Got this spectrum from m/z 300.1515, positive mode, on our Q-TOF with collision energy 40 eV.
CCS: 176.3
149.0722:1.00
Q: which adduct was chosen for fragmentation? [M+H]+. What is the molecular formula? C17H18FN3O. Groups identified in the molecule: amide; benzene ring; pyrazole; aryl fluoride. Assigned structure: O=C(NC1CC1c1cccc(F)c1)c1[nH]nc2c1CCCC2.
